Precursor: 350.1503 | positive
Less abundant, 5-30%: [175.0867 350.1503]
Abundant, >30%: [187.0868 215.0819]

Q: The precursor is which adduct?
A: [M+H]+
Q: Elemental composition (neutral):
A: C20H19N3O3
Q: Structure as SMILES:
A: CCc1nc(OCC(=O)Nc2cccc(C(C)=O)c2)c2ccccc2n1
Q: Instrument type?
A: Orbitrap ID-X
Q: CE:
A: NCE 30%
